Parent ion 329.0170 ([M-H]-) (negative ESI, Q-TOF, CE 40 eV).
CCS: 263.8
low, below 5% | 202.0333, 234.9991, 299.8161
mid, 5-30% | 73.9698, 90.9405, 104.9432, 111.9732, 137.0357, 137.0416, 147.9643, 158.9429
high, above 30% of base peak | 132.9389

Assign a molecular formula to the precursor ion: C13H11ClFN2O3S-
Fragment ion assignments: 158.9429 C4ClN2OS-; 132.9389 C3ClNOS-; 104.9432 C2ClNS-
Elemental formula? C13H12ClFN2O3S
How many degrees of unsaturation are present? 8
Inferred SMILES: COc1cccc(F)c1C(C)NC(=O)c1snc(O)c1Cl
